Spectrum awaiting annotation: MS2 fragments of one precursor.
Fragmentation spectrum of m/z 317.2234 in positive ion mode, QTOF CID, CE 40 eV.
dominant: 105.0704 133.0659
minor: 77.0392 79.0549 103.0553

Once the [M+H]+ adduct is accounted for, M = 317.2234 - 1.0073 = 316.2161 Da.
Formula: C19H28N2O2, +3.3 ppm, RDBE 7 (one of 13 candidates at 10 ppm).
With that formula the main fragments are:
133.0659 C9H9O+, loss of C10H20N2O
105.0704 C8H9+, loss of C11H20N2O2
Fragments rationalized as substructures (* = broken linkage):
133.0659 *C(=O)c1cccc(C)c1C
105.0704 *c1cccc(C)c1C
Record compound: 4-[1-(2,3-dimethylbenzoyl)piperidin-4-yl]-3-methylmorpholine [C19H28N2O2] Cc1cccc(C(=O)N2CCC(N3CCOCC3C)CC2)c1C
